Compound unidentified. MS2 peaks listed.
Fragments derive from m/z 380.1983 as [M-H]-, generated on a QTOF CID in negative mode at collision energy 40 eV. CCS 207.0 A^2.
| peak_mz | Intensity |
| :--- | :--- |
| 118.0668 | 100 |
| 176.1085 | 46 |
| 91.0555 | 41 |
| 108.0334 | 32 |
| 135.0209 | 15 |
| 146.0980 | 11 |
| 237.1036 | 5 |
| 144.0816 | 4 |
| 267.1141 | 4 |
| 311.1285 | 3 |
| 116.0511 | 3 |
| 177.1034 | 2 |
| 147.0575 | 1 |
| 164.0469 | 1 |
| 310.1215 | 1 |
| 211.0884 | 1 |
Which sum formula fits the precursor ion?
C22H26N3O3-
Which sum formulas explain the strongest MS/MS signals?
176.1085 C11H14NO-; 118.0668 C8H8N-; 91.0555 C7H7-
Formula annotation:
C22H27N3O3
Structure, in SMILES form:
O=C(Nc1ccc(OC2CCCC2)nc1)N1CCCOC(c2ccccc2)C1
